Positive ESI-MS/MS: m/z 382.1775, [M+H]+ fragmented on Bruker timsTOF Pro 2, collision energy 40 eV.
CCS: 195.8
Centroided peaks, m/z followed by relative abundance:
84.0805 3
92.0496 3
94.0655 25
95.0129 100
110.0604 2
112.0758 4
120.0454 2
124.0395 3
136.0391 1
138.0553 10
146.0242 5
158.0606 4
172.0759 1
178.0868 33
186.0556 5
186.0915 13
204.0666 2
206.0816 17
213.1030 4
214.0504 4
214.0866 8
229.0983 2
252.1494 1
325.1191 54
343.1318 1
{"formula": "C21H23N3O4", "groups": "amide, benzene ring, piperidine, furan", "name": "N-[3-(cyclopropylcarbamoyl)phenyl]-1-(furan-2-carbonyl)piperidine-3-carboxamide", "smiles": "c1cc(NC(=O)C2CCCN(C(=O)c3ccco3)C2)cc(C(=O)NC2CC2)c1"}
